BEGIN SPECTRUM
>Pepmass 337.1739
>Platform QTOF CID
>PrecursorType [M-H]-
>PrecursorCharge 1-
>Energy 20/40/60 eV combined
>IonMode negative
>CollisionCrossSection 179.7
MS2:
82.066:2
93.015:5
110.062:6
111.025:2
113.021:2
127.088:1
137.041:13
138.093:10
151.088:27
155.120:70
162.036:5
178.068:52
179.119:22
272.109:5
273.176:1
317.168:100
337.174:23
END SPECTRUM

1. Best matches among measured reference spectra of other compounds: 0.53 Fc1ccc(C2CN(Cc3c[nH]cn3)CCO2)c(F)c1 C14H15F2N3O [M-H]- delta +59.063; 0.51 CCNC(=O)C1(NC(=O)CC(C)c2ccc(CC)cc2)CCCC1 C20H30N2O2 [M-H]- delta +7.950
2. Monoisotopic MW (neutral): 338.1806
3. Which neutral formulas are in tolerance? C13H30N4O2S2 (+0.5 ppm), C18H24F2N2O2 (+1.8 ppm), C17H32Cl2O2 (+9.6 ppm); 34 CHNOPSFCl formulas within 10 ppm
4. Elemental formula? C18H24F2N2O2
5. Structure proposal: Fc1cc(F)ccc1C(C)CC(=O)NC1(C(=O)NCC)CCCC1
6. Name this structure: 1-[3-(2,4-difluorophenyl)butanamido]-N-ethylcyclopentane-1-carboxamide
